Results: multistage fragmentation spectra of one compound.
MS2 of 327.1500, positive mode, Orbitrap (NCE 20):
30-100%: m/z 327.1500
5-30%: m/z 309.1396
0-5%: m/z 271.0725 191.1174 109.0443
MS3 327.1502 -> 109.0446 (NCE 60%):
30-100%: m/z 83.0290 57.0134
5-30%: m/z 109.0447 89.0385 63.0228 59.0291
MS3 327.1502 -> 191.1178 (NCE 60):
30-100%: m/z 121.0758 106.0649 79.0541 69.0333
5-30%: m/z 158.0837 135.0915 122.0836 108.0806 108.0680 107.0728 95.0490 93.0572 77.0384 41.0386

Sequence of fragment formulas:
C19H20FN2O2+ -(C12H14N2O2)-> C7H6F+
C19H20FN2O2+ -(C8H5FO)-> C11H15N2O+
Adduct: [M+H]+
Formula: C19H19FN2O2
Name: 2-(4-fluorophenyl)-N-[4-methyl-3-(2-oxopyrrolidin-1-yl)phenyl]acetamide
Smiles: Cc1ccc(NC(=O)Cc2ccc(F)cc2)cc1N1CCCC1=O
